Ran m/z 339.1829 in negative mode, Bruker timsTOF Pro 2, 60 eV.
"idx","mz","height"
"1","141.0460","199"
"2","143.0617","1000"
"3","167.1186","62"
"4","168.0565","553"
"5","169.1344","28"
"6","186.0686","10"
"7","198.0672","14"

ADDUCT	[M-H]-
NEUTRAL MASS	340.1899
CANDIDATE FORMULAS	C19H24N4O2 (+0.7 ppm), C12H21FN10O (+5.3 ppm), C11H29ClN8S (-6.7 ppm); 37 CHNOPSFCl formulas within 10 ppm
FORMULA	C19H24N4O2
FRAGMENTS	168.0565 C10H6N3-; 167.1186 C9H15N2O-; 143.0617 C9H7N2-; 141.0460 C9H5N2-
SMILES	C1CN(C(=O)c2ccccc2-c2ncc[nH]2)CCC1C(=O)NCCC
